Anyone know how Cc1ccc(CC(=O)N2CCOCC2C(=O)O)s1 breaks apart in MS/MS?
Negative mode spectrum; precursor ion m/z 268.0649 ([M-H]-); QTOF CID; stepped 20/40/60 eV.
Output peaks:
**minor [0-5%]** 224.0740 [C11H14NO2S-]
**intermediate [5-30%]** 109.0108 [C6H5S-], 111.0268 [C6H7S-], 137.0063 [C7H5OS-], 155.0170
**dominant [30-100%]** 130.0507 [C5H8NO3-]
